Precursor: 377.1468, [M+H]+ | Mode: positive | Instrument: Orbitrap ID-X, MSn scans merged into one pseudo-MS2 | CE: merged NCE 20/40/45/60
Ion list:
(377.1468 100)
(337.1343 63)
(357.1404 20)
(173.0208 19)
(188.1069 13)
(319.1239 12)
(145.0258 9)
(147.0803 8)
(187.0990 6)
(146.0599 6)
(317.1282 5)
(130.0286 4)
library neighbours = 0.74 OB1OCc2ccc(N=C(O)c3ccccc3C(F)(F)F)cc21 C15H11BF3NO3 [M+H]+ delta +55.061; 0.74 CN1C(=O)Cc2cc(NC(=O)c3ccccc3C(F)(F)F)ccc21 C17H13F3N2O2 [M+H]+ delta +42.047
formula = C20H19F3N2O2
fragments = 357.1404 C20H19F2N2O2+; 337.1343 C20H18FN2O2+; 319.1239 C20H16FN2O+; 188.1069 C12H14NO+; 187.0990 C12H13NO+; 173.0208 C8H4F3O+; 146.0599 C9H8NO+; 145.0258 C7H4F3+
rdbe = 11
groups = amide; lactam; benzene ring; trifluoromethyl
smiles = Cc1cc(NC(=O)c2ccccc2C(F)(F)F)ccc1N1CCCCC1=O
